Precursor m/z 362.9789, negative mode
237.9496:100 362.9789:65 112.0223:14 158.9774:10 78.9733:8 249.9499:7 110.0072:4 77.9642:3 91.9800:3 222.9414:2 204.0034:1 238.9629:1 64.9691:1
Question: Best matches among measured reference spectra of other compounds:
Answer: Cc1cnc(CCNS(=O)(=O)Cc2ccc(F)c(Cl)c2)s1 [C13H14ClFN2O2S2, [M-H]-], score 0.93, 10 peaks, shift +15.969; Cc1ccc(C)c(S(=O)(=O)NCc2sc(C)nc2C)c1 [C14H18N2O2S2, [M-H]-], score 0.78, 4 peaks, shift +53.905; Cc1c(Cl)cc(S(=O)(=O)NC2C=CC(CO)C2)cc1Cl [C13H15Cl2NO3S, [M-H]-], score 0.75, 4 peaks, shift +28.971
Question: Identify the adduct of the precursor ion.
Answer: [M-H]-
Question: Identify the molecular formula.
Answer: C13H14Cl2N2O2S2
Question: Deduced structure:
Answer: c1(Cl)cc(Cl)cc(CS(=O)(=O)NCCc2ncc(C)s2)c1
Question: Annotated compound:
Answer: 1-(3,5-dichlorophenyl)-N-[2-(5-methyl-1,3-thiazol-2-yl)ethyl]methanesulfonamide
Question: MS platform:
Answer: Bruker timsTOF Pro 2
Question: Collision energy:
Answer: 20/40/60 eV combined
Question: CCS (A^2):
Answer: 190.0
